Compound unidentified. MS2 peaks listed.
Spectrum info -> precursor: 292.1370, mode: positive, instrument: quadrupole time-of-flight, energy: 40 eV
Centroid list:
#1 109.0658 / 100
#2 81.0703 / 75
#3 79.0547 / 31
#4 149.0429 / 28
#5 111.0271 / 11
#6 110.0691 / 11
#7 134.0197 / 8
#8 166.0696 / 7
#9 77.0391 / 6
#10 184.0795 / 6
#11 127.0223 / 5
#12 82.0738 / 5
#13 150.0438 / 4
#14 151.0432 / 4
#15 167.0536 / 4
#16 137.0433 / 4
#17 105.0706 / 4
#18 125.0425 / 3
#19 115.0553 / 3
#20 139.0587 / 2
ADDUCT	[M+H]+
NEUTRAL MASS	291.1293
PRECURSOR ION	C16H22NO2S+
FRAGMENTS	166.0696 C9H12NS+, 149.0429 C9H9S+, 134.0197 C8H6S+, 111.0271 C6H7S+, 109.0658 C7H9O+, 81.0703 C6H9+, 79.0547 C6H7+, 77.0391 C6H5+
FORMULA	C16H21NO2S
RDBE	7
GROUPS	amide; thiophene
SMILES	CC1(CNC(=O)C2C3CCCC32)OCCc2sccc21
NAME	N-({4-methyl-4H,6H,7H-thieno[3,2-c]pyran-4-yl}methyl)bicyclo[3.1.0]hexane-6-carboxamide
